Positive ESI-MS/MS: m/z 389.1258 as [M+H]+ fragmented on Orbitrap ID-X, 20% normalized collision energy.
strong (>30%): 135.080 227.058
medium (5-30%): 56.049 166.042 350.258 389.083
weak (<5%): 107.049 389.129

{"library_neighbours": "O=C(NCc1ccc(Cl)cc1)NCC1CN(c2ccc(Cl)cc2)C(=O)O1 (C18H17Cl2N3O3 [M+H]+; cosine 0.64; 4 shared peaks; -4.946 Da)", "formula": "C20H21ClN2O4", "groups": "amide; carbamate; benzene ring; aryl chloride", "smiles": "CCOc1ccc(CC(=O)NCC2CN(c3ccc(Cl)cc3)C(=O)O2)cc1"}
